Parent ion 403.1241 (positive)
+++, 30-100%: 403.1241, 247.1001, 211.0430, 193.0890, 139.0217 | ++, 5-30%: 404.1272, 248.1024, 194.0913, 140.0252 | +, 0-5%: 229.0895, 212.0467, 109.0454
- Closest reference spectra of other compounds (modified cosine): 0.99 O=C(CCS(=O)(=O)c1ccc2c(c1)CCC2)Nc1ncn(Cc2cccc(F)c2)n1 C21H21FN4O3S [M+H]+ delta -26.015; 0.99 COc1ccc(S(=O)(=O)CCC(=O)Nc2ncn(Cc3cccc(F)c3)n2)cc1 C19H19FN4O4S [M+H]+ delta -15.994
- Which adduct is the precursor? [M+H]+
- What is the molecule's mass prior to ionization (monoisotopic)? 402.1162
- Empirical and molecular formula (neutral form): C19H19FN4O3S
- In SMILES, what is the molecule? Cc1ccc(S(=O)(=O)CCC(=O)Nc2ncn(Cc3cccc(F)c3)n2)cc1
- Instrument: Bruker timsTOF Pro 2
- Collision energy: 20 eV
- CCS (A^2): 200.1
